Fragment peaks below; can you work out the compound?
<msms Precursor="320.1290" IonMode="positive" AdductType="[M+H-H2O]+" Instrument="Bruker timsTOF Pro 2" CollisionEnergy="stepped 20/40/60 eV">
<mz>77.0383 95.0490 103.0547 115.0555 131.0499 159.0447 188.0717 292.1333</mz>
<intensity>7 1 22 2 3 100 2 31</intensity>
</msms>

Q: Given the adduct [M+H-H2O]+, what is the neutral mass? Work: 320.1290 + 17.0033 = 337.1323 Da.
A 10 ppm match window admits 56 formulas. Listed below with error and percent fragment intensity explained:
C13H19N7O2S +0.6 ppm, 100%
C17H20FNO5 -0.8 ppm, 81%
C20H19NO4 +2.6 ppm, 100%
C15H20ClN5O2 +5.1 ppm, 100%
C14H20N5O3P +5.7 ppm, 100%
Tied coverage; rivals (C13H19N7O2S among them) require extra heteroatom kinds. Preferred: C20H19NO4, +2.6 ppm, RDBE 12.
Fragment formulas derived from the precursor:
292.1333 C19H18NO2+, loss of carbon monoxide (CO)
159.0447 C10H7O2+, loss of C10H11NO
103.0547 C8H7+, loss of C12H11NO3
77.0383 C6H5+, loss of C14H13NO3; phenyl
Which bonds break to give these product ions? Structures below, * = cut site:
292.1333 *C(C)(CNC(=O)c1oc2ccccc2c1C)c1ccccc1
159.0447 *C(=O)c1oc2ccccc2c1C
103.0547 *C(*)(C)c1ccccc1
77.0383 *c1ccccc1
Taken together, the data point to Cc1c(C(=O)NCC(C)(C(=O)O)c2ccccc2)oc2ccccc12 (C20H19NO4).
